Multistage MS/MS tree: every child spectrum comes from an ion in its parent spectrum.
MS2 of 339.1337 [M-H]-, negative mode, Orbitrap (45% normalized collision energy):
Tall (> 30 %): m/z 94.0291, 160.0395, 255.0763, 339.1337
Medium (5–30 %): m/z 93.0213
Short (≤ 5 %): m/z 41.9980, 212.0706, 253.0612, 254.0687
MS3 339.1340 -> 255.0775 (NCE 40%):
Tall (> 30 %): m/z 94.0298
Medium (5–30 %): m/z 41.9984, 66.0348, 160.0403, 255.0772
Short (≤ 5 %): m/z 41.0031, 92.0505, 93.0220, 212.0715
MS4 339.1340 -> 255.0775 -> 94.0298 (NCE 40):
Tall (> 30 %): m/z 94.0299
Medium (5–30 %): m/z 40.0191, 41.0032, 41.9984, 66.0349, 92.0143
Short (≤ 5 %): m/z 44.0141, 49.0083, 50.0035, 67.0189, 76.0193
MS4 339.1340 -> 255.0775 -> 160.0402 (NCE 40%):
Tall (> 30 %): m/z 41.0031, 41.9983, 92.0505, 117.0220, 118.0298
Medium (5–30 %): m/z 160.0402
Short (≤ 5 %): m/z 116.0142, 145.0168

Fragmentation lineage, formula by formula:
C19H19N2O4- -(C5H8O)-> C14H11N2O3- -(C9H7NO2)-> C5H4NO-
C19H19N2O4- -(C5H8O)-> C14H11N2O3- -(C5H5NO)-> C9H6NO2-
1. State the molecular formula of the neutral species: C19H20N2O4
2. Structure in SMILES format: CC(=O)c1ccc(NC(=O)c2ccnc(OC3CCOCC3)c2)cc1
